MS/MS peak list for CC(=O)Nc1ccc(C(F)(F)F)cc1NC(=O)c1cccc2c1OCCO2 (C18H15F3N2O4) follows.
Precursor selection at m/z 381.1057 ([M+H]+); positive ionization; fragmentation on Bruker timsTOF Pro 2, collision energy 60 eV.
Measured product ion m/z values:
above 30% of base peak: 107.0130 [C6H3O2+]; 163.0397
5-30%: 77.0386 [C6H5+]; 79.0541 [C6H7+]; 107.0495 [C7H7O+]; 121.0288 [C7H5O2+]; 135.0444 [C8H7O2+]; 137.0236 [C7H5O3+]
below 5%: 79.0179 [C5H3O+]; 91.0179 [C6H3O+]; 93.0335 [C6H5O+]; 119.0126 [C7H3O2+]
Collision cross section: 183.8
